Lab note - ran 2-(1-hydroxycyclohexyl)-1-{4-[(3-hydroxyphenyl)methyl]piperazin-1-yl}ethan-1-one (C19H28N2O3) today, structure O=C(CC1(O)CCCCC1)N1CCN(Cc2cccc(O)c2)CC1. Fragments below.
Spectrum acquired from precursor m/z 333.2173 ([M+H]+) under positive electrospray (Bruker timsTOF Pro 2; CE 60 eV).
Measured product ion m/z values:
67.055 <4>, 77.039 <26>,
79.054 <13>, 81.070 <9>,
85.076 <3>, 93.071 <3>,
95.086 <13>, 107.050 <100>
